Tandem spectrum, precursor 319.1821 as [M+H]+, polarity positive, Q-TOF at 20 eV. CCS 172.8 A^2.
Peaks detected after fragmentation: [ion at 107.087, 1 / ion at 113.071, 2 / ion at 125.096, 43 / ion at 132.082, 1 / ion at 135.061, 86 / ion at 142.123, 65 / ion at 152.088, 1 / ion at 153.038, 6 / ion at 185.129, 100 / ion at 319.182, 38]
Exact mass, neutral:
318.1744
Any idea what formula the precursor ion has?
C18H24FN2O2+
MS2 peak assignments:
185.129 C9H17N2O2+, 142.123 C8H16NO+, 135.061 C9H8F+, 125.096 C8H13O+
Annotation, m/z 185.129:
C9H17N2O2+
From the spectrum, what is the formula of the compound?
C18H23FN2O2
Compute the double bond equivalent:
8
Structural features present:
urea; benzene ring; aryl fluoride
Which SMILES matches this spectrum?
CC1(C)C(NC(=O)NC2CCc3cc(F)ccc32)C2CCOC21
